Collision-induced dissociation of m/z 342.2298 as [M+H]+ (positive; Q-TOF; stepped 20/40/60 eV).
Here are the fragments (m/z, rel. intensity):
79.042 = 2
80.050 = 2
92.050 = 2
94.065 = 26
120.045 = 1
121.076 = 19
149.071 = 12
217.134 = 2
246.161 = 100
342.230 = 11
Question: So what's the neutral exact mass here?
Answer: 341.2216
Question: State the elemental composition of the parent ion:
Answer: C19H28N5O+
Question: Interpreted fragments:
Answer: 246.161 C14H20N3O+; 149.071 C8H9N2O+; 121.076 C7H9N2+; 94.065 C6H8N+
Question: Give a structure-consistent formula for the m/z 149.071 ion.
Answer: C8H9N2O+
Question: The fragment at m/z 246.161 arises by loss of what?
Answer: C5H8N2
Question: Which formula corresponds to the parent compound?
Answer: C19H27N5O
Question: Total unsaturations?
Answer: 9
Question: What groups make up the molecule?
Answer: amide; aniline nitrogen; pyridine; piperidine; pyrazole
Question: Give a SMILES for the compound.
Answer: Cc1cc(C)n(CC2CCCCN2C(=O)c2ccnc(N(C)C)c2)n1
Question: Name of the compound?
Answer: 4-{2-[(3,5-dimethyl-1H-pyrazol-1-yl)methyl]piperidine-1-carbonyl}-N,N-dimethylpyridin-2-amine
